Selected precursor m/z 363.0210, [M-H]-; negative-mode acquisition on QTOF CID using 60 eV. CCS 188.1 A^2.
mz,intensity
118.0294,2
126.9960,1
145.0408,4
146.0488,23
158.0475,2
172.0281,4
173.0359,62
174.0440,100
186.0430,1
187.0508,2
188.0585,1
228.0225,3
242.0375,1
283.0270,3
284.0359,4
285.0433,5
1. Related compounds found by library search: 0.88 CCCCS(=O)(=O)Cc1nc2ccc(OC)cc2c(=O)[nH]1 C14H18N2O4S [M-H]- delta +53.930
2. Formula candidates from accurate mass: C16H13ClN2O4S (-0.5 ppm), C15H10F2N4OS2 (+5.1 ppm), C14H12ClF3N2O2S (+6.2 ppm); 170 CHNOPSFCl formulas within 10 ppm
3. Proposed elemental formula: C16H13ClN2O4S
4. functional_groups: sulfone, benzene ring, pyrimidine, aryl chloride
5. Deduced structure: CS(=O)(=O)Cc1nc2ccc(Oc3ccc(Cl)cc3)cc2c(=O)[nH]1
